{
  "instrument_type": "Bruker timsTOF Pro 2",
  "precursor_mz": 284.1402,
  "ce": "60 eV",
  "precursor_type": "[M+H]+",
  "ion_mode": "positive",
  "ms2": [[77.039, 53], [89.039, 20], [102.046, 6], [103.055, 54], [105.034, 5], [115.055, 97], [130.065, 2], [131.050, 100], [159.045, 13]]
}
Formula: C16H17N3O2
Smiles: CC(Cn1cccn1)NC(=O)C1=Cc2ccccc2OC1
